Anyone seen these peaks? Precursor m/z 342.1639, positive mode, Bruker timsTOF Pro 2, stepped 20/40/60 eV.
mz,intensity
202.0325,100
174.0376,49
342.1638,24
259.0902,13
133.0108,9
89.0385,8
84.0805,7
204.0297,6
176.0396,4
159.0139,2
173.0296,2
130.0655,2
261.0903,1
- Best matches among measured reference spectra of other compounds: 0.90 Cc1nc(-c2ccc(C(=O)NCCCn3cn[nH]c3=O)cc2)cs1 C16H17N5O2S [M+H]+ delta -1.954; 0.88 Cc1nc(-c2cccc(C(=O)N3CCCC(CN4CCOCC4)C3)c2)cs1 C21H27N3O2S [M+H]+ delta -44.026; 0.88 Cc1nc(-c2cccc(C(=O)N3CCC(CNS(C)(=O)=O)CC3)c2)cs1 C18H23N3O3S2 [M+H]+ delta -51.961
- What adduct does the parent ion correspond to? [M+H]+
- What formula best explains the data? C19H23N3OS
- Assign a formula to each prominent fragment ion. 259.0902 C14H15N2OS+; 202.0325 C11H8NOS+; 174.0376 C10H8NS+; 89.0385 C7H5+; 84.0805 C5H10N+
- Are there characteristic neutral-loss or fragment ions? 84.0805 = tetrahydropyridinium (piperidine type)
- List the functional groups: amide; secondary amine; benzene ring; piperidine; thiazole
- Any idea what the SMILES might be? Cc1nc(-c2ccc(C(=O)N(C3CCNCC3)C3CC3)cc2)cs1
